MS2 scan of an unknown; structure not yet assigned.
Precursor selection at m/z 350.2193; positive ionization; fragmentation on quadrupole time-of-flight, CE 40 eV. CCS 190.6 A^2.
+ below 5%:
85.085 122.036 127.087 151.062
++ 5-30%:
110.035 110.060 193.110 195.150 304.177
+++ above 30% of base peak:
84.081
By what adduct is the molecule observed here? [M+H]+. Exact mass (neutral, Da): 349.2114. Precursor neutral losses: C2H6O (ethanol) to 304.177. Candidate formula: C17H27N5O3. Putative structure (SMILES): CCOC(=O)c1ncn(C2CCN(C(=O)NC3CCCC3)CC2)c1N. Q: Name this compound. ethyl 5-amino-1-[1-(cyclopentylcarbamoyl)piperidin-4-yl]-1H-imidazole-4-carboxylate.
